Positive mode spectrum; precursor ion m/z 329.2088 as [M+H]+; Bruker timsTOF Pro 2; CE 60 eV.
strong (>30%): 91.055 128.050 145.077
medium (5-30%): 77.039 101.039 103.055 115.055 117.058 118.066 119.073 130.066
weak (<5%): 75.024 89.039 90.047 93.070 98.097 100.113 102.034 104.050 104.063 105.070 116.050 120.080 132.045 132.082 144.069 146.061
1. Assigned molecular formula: C17H24N6O
2. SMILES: CC1CCN(Cc2ccc(CNC(=O)Cn3cnnn3)cc2)CC1
3. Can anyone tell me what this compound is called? N-({4-[(4-methylpiperidin-1-yl)methyl]phenyl}methyl)-2-(1H-1,2,3,4-tetrazol-1-yl)acetamide
